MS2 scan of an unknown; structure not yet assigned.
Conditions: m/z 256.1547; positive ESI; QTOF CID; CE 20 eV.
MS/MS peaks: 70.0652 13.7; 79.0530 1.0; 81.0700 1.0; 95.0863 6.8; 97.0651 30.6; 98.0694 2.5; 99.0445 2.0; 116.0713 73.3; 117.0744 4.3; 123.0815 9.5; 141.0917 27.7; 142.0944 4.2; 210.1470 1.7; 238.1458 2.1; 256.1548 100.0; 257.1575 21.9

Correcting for [M+H]+, the parent compound comes out at 256.1547 - 1.0073 = 255.1474 Da.
Note: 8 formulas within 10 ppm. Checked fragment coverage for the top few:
C13H21NO4 +1.4 ppm, 82%
C14H17N5 -3.8 ppm, 26%
C7H22N5O3P +5.5 ppm, 63%
C14H22FNS +6.8 ppm, 14%
C11H18FN5O -8.3 ppm, 47%
Chosen: C13H21NO4. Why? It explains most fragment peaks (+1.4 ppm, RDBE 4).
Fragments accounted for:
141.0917 C8H13O2+, loss of C5H9NO2
123.0815 C8H11O+, loss of C5H11NO3
116.0713 C5H10NO2+, loss of C8H12O2
97.0651 C6H9O+, loss of C7H13NO3
95.0863 C7H11+, loss of C6H11NO4
70.0652 C4H8N+, loss of C9H14O4; pyrrolinium (proline/pyrrolidine immonium)
Substructures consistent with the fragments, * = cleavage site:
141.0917 *C(=O)CCC1CCCOC1
116.0713 *N1CCCC1C(=O)O
97.0651 *CC1CCCOC1
70.0652 *C1CCCN1*
Spectrum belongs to (2R)-1-[3-(oxan-3-yl)propanoyl]pyrrolidine-2-carboxylic acid (C13H21NO4); structure given as O=C(O)C1CCCN1C(=O)CCC1CCCOC1.
